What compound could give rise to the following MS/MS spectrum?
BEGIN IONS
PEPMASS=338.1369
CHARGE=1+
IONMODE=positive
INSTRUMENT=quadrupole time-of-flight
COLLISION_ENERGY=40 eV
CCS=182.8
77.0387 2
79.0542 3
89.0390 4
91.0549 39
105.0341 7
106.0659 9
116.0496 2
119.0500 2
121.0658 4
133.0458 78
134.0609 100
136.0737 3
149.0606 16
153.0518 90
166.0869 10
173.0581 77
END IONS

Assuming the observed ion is [M+H]+, M is 338.1369 - 1.0073 = 337.1296 Da.
Of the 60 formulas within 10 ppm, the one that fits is C18H18F3NO2 (+2.0 ppm, RDBE 9).
Fragments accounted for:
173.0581 C9H8F3+, loss of C9H11NO2
166.0869 C9H12NO2+, loss of C9H7F3
149.0606 C9H9O2+, loss of C9H10F3N
89.0390 C7H5+, loss of C11H14F3NO2
79.0542 C6H7+, loss of C12H12F3NO2
Annotation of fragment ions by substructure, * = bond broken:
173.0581 *C(C)c1ccc(C(F)(F)F)cc1
166.0869 *NC(=O)c1cccc(COC)c1
149.0606 *C(=O)c1cccc(COC)c1
89.0390 *Cc1cccc(*)c1
Structure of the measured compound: 3-(methoxymethyl)-N-[(1R)-1-[4-(trifluoromethyl)phenyl]ethyl]benzamide, C18H18F3NO2, COCc1cccc(C(=O)NC(C)c2ccc(C(F)(F)F)cc2)c1.
